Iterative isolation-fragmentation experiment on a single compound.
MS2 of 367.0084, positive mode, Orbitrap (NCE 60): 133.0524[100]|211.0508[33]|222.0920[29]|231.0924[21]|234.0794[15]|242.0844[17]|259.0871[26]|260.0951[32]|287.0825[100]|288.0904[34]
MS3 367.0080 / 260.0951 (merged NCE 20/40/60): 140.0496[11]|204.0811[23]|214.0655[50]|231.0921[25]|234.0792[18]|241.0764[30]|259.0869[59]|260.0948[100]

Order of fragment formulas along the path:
C18H12BrN2O2+, minus CBrO gives C17H12N2O+
Q: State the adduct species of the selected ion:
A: [M+H]+
Q: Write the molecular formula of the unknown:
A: C18H11BrN2O2
Q: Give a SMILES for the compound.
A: c1(-c2ccccc2)cc(-c2cc(Br)ccc2O)[nH]c(=O)c1C#N
Q: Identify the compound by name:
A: TCS PIM-1 1
